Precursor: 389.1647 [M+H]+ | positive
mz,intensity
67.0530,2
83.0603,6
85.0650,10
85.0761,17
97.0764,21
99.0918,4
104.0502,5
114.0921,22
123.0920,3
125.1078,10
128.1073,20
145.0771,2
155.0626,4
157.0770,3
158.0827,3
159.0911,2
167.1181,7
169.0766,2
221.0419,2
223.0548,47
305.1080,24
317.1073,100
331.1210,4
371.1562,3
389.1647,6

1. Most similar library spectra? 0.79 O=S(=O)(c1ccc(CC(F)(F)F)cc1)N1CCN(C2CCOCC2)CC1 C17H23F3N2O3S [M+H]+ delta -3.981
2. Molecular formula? C19H24N4O3S
3. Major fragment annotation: 317.1073 C15H17N4O2S+; 305.1080 C14H17N4O2S+; 114.0921 C6H12NO+
4. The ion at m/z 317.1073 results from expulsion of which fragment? C4H8O
5. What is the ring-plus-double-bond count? 10
6. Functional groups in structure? tertiary amine, sulfonamide, benzene ring, piperazine, pyrimidine
7. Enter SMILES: O=S(=O)(c1cnc(-c2ccccc2)nc1)N1CCN(C2CCOCC2)CC1
8. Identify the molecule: 5-{[4-(oxan-4-yl)piperazin-1-yl]sulfonyl}-2-phenylpyrimidine
9. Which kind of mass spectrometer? Bruker timsTOF Pro 2
10. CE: 40 eV
11. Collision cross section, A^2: 197.8
